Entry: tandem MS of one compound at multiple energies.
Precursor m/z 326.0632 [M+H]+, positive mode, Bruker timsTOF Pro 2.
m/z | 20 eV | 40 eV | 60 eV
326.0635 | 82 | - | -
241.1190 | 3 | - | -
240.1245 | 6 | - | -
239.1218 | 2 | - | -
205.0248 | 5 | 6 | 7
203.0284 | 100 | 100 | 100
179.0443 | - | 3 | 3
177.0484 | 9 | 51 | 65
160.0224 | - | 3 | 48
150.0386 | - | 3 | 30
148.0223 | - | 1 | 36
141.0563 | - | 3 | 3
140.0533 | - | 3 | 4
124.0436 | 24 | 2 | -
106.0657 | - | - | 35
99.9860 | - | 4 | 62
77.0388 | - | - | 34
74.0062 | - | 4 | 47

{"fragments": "203.0284 C10H7N2OS+; 177.0484 C9H9N2S+; 160.0224 C9H6NS+; 124.0436 C3H10NO2S+; 77.0388 C6H5+; 74.0062 C2H4NS+", "formula": "C13H15N3O3S2", "smiles": "O=S(C)(=O)CCNC(=O)Nc1cc(-c2ccccc2)ns1"}
